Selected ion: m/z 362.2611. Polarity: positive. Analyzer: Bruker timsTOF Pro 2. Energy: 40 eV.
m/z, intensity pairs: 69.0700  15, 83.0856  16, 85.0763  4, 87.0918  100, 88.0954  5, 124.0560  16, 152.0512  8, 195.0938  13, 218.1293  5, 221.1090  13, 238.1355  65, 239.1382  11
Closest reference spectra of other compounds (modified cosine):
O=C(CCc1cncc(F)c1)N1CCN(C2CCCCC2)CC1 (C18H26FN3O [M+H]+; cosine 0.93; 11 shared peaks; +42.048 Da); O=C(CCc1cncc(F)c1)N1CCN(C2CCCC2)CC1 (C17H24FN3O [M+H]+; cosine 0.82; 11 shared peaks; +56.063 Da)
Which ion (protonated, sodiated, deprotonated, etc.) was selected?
[M+H]+
Formula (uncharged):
C21H32FN3O
Note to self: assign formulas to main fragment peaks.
238.1355 C12H17FN3O+, 221.1090 C12H14FN2O+, 195.0938 C10H12FN2O+, 152.0512 C8H7FNO+, 124.0560 C7H7FN+, 87.0918 C4H11N2+, 83.0856 C6H11+, 69.0700 C5H9+
Elucidated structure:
CC(C)C1CCC(N2CCN(C(=O)CCc3cncc(F)c3)CC2)CC1
